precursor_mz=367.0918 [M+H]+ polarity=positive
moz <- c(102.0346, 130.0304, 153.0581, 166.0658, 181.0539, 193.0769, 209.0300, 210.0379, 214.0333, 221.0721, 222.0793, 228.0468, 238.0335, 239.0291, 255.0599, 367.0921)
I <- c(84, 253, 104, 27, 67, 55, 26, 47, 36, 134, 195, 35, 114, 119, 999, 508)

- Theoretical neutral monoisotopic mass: 366.0838
- Suggest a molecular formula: C20H15FN2O2S
- Identify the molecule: 2-[2-(2-fluorophenoxy)ethyl]-4-(thiophen-2-yl)-1,2-dihydrophthalazin-1-one
- Proposed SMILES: O=c1c2ccccc2c(-c2cccs2)nn1CCOc1ccccc1F
- Instrument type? Bruker timsTOF Pro 2
- Which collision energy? stepped 20/40/60 eV
- CCS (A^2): 182.0
